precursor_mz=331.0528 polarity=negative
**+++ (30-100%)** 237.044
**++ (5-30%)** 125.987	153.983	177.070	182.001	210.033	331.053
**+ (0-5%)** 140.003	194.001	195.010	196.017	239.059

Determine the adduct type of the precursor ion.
[M-H]-
Candidate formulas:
C13H14ClF5O2 (-0.5 ppm), C13H17ClN2O4S (+1.0 ppm), C9H7F3N8O3 (+2.3 ppm), C9H15F3N4O2S2 (+3.7 ppm); 101 CHNOPSFCl formulas within 10 ppm
Formula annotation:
C13H17ClN2O4S
Which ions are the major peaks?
237.044 C11H10ClN2O2-, 182.001 C8H5ClNO2-, 177.070 C6H13N2O2S-
From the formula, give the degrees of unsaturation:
6
Predicted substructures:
amide; phenol; sulfonamide; benzene ring; piperazine; aryl chloride
Report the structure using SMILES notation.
CCS(=O)(=O)N1CCN(C(=O)c2ccc(O)c(Cl)c2)CC1
Instrument:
Bruker timsTOF Pro 2
CE:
40 eV
Collision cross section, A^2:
179.0
